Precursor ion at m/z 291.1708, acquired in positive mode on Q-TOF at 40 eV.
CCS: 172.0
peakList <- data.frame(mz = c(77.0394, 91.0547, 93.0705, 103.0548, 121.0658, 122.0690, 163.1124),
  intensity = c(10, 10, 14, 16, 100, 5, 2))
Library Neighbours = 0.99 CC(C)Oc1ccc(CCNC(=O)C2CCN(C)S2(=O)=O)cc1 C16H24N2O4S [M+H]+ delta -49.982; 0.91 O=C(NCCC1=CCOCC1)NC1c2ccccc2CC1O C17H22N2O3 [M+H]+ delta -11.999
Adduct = [M+H]+
Neutral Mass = 290.1630
Candidate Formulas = C16H22N2O3 (+1.7 ppm), C11H23ClN6O (+4.6 ppm), C16H22F4 (-7.7 ppm); 14 CHNOPSFCl formulas within 10 ppm
Formula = C16H22N2O3
Fragments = 121.0658 C8H9O+; 103.0548 C8H7+; 93.0705 C7H9+
Diagnostic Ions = 91.0547 = benzyl/tropylium, 77.0394 = phenyl
Smiles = CC(C)Oc1ccc(CCNC(=O)C2CCNC2=O)cc1
